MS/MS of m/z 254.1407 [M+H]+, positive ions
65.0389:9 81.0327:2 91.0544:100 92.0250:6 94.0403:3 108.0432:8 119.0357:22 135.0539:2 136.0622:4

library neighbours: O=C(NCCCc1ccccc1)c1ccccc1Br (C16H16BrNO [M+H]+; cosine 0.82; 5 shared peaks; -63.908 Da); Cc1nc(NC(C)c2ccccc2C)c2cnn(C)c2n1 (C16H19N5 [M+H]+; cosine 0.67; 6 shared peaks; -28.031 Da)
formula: C14H15N5
smiles: c1ccc(CCCNc2ncnc3[nH]cnc23)cc1
instrument: Bruker timsTOF Pro 2
collision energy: 60 eV
ccs: 155.0
